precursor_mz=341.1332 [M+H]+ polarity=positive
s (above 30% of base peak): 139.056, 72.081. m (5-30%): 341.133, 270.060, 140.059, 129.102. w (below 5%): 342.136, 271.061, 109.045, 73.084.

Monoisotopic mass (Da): 340.1257
Formula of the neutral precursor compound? C16H21FN2O3S
Write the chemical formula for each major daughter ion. 270.060 C12H13FNO3S+; 139.056 C8H8FO+; 129.102 C6H13N2O+; 109.045 C7H6F+; 72.081 C4H10N+
Any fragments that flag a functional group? 109.045 = fluorobenzyl
Give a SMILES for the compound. COc1ccc(F)cc1CSCC(=O)NCC(=O)N1CCCC1
Instrument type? Bruker timsTOF Pro 2
Collision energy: 20 eV
Collision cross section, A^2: 170.0
